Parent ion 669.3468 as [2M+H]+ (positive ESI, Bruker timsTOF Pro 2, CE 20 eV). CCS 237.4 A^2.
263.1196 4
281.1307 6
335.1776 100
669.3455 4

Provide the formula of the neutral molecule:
C18H23FN2O3
Enter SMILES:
c1cc(F)c(COCC2CC2)cc1C(=O)NCCC1CCC(=O)N1
